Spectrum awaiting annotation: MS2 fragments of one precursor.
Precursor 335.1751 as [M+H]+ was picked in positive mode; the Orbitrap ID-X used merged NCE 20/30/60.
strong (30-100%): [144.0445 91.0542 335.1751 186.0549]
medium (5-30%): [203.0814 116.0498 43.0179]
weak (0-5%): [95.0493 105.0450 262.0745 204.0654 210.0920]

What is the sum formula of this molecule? C21H22N2O2. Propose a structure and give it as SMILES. Cc1onc(-c2ccccc2)c1C(=O)NC(C)CCc1ccccc1.
